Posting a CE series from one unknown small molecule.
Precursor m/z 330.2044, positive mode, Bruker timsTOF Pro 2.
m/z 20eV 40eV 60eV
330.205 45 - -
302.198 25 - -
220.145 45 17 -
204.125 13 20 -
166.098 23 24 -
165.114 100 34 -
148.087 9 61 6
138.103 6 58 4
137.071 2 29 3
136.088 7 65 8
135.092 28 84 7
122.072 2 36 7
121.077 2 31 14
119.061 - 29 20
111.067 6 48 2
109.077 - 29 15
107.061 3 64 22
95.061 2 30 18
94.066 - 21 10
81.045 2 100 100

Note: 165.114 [C8H13N4+] is the top peak at low CE, replaced by 81.045 [C4H5N2+] once the energy is high.
Name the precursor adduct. [M+H]+
Which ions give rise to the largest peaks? 220.145 C12H18N3O+, 166.098 C8H12N3O+, 165.114 C8H13N4+, 148.087 C8H10N3+, 138.103 C7H12N3+, 137.071 C7H9N2O+, 136.088 C7H10N3+, 135.092 C8H11N2+
Anyone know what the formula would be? C16H23N7O
Please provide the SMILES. c1cc(C2OCCC2NCc2nnnn2C2CC2)n(CC2CC2)n1
